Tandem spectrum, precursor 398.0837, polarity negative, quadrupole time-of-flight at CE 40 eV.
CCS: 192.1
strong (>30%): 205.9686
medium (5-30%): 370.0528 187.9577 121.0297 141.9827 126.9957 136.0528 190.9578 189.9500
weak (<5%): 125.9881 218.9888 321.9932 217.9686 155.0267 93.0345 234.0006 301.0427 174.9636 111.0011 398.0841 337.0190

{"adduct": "[M-H]-", "formula": "C18H22ClNO5S", "smiles": "CCOc1ccc(Cl)cc1S(=O)(=O)NCCc1ccc(OC)c(OC)c1"}
